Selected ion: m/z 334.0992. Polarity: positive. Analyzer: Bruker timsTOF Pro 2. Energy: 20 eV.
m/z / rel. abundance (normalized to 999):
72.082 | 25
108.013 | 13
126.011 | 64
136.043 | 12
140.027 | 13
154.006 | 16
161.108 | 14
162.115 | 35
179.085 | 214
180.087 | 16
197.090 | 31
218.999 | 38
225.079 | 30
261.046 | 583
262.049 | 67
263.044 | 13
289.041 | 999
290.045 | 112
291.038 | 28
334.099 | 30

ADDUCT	[M+H]+
NEUTRAL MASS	333.0914
PRECURSOR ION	C13H21ClN3O3S+
FRAGMENTS	289.041 C11H14ClN2O3S+, 261.046 C10H14ClN2O2S+, 218.999 C7H8ClN2O2S+, 179.085 C6H15N2O2S+, 126.011 C6H5ClN+
NEUTRAL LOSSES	C2H7N (dimethylamine or ethylamine) to 289.041
FORMULA	C13H20ClN3O3S
RDBE	5
GROUPS	amide, sulfonamide, benzene ring, aryl chloride
SMILES	CCCN(CC(=O)Nc1ccc(Cl)cc1)S(=O)(=O)N(C)C
